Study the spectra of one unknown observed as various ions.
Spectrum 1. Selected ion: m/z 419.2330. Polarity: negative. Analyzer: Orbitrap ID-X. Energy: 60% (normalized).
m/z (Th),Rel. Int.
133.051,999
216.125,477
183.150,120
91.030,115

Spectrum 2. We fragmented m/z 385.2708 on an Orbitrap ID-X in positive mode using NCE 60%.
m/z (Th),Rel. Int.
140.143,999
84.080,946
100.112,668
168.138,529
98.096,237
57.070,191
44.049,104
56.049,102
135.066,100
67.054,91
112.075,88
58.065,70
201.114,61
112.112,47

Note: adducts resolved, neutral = 384.2636 from 419.2330 as [M+Cl]-; 384.2635 from 385.2708 as [M+H]+.
Composition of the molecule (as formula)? C21H32N6O
What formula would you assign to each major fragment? from the [M+Cl]- precursor, 216.125 C11H14N5-; 183.150 C10H19N2O-; 133.051 C6H5N4-
Which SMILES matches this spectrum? CC(C)CN1CCCC(C(=O)NCC(Nc2ncnn3cccc23)C2CC2)C1
Identify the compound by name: N-[2-cyclopropyl-2-({pyrrolo[2,1-f][1,2,4]triazin-4-yl}amino)ethyl]-1-(2-methylpropyl)piperidine-3-carboxamide
